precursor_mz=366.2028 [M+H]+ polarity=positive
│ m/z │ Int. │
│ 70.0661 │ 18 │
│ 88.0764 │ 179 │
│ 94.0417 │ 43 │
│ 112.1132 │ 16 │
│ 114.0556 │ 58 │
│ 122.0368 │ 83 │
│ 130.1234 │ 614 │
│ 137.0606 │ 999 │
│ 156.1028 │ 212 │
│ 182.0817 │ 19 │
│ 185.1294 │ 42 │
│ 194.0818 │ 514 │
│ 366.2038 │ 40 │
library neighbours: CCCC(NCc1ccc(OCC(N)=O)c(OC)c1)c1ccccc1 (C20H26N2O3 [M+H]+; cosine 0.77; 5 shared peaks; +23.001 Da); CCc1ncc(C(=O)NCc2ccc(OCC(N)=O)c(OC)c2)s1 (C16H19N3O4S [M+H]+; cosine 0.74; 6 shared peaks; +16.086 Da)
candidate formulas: C18H27N3O5 (+1.2 ppm), C15H28FN3O6 (-1.9 ppm), C16H26F3N3O3 (+7.9 ppm), C21H29F2NS (-9.2 ppm); 44 CHNOPSFCl formulas within 10 ppm
formula: C18H27N3O5
fragments: 194.0818 C10H12NO3+; 156.1028 C8H14NO2+; 137.0606 C8H9O2+; 130.1234 C7H16NO+; 88.0764 C4H10NO+
groups: amide, methoxy, urea, benzene ring
smiles: C(NC(=O)N1CCC(C)OC(C)C1)c1ccc(OCC(N)=O)c(OC)c1
instrument: Bruker timsTOF Pro 2
collision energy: stepped 20/40/60 eV
ccs: 189.5
